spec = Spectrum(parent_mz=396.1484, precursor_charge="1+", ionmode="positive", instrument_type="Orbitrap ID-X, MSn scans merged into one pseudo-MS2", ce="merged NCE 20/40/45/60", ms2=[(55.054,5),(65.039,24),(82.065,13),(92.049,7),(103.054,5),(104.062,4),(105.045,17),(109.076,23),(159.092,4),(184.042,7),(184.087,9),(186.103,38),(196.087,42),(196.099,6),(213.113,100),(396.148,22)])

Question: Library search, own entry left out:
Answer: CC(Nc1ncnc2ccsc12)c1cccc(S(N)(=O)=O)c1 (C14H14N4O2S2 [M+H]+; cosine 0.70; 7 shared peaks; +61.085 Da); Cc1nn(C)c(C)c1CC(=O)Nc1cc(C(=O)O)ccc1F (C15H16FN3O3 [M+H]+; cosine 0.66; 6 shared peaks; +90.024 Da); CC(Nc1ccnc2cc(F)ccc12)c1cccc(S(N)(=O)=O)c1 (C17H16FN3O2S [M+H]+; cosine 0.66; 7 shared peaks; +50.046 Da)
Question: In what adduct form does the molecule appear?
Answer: [M+H]+
Question: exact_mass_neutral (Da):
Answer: 395.1416
Question: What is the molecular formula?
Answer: C20H21N5O2S
Question: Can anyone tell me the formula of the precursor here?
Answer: C20H22N5O2S+
Question: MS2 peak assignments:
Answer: 213.113 C12H13N4+, 196.087 C12H10N3+, 184.087 C11H10N3+
Question: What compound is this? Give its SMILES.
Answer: CC(Nc1nc(-c2cccnc2)nc2c1CCC2)c1cccc(S(N)(=O)=O)c1
